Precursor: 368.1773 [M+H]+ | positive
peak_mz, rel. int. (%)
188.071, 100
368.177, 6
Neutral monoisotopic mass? 367.1696. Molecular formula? C21H22FN3O2. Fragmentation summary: 188.071 C11H10NO2+. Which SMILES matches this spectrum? c1(F)ccccc1N1CCN(C(=O)c2ccc(N3CCCC3=O)cc2)CC1. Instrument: Bruker timsTOF Pro 2. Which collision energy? 20 eV. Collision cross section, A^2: 195.3.
